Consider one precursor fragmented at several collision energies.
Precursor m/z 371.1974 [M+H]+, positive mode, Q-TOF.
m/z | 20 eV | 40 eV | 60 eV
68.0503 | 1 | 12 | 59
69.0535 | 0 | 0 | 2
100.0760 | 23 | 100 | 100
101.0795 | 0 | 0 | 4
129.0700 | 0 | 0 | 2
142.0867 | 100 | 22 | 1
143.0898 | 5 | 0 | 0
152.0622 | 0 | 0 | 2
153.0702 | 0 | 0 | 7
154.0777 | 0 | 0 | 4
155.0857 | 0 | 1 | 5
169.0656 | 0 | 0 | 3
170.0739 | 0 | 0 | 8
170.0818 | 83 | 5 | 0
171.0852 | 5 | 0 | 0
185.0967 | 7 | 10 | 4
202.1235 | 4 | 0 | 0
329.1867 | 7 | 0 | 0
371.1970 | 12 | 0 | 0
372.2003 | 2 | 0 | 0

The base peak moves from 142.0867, C7H12NO2+, at the lowest energy to 100.0760, C5H10NO+, at the highest.
{"fragments": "170.0818 C8H12NO3+, 142.0867 C7H12NO2+, 100.0760 C5H10NO+, 68.0503 C4H6N+", "formula": "C21H26N2O4", "smiles": "N1(C(C)=O)CC(OC)CC1C(=O)NCCc1c(OC)ccc2ccccc12"}
